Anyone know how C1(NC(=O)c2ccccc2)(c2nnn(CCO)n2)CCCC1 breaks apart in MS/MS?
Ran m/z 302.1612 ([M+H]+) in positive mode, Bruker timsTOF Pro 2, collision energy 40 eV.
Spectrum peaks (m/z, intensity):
m/z:77.039, ab:48, annotation:C6H5+
m/z:79.055, ab:44, annotation:C6H7+
m/z:81.070, ab:31
m/z:94.066, ab:14, annotation:C6H8N+
m/z:105.034, ab:100, annotation:C7H5O+
m/z:122.061, ab:9, annotation:C7H8NO+
m/z:137.083, ab:53, annotation:C6H9N4+
m/z:181.109, ab:13, annotation:C8H13N4O+
CCS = 171.3
